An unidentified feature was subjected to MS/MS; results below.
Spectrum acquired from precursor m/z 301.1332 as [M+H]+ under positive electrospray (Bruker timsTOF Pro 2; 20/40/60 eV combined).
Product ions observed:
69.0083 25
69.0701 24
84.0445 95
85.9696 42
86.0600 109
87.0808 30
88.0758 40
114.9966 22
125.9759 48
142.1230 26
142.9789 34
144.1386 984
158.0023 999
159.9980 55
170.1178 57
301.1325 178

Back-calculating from [M+H]+, 301.1332 - 1.0073 yields a neutral mass of 300.1259 Da.
Entry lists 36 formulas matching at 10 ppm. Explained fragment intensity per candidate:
C12H20N4O3S +1.0 ppm, 98%
C10H22FN2O5P +3.0 ppm, 94%
C14H21ClN2O3 +6.2 ppm, 94%
m/z 85.9696 fits C2NOS+ from C12H20N4O3S but has no sub-formula in C14H21ClN2O3.
Result: C12H20N4O3S explains the most MS/MS signal at +1.0 ppm, RDBE 5.
Taking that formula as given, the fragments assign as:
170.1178 C9H16NO2+, loss of C3H5N3OS
158.0023 C4H4N3O2S+, loss of C8H17NO
144.1386 C8H18NO+, loss of C4H3N3O2S
86.0600 C4H8NO+, loss of C8H13N3O2S
84.0445 C4H6NO+, loss of C8H15N3O2S
Substructure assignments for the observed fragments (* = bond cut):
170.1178 *C(=O)N1CCCOC(C(C)C)C1
158.0023 *C(=O)Nc1nnc(OC)s1
144.1386 *N1CCCOC(C(C)C)C1
Conclusion: N-(5-methoxy-1,3,4-thiadiazol-2-yl)-2-(propan-2-yl)-1,4-oxazepane-4-carboxamide, C12H20N4O3S, COc1nnc(NC(=O)N2CCCOC(C(C)C)C2)s1.
